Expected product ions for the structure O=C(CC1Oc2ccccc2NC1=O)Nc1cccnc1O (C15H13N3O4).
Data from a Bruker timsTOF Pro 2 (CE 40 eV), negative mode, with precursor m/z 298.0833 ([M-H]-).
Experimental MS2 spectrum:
> 107.0382 2 <C6H5NO->
> 108.0454 34 <C6H6NO->
> 109.0406 67 <C5H5N2O->
> 118.0304 100 <C7H4NO->
> 119.0259 38 <C6H3N2O->
> 134.0244 11 <C7H4NO2->
> 135.0192 9 <C6H3N2O2->
> 144.0456 7 <C9H6NO->
> 145.0405 2 <C8H5N2O->
CCS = 165.5
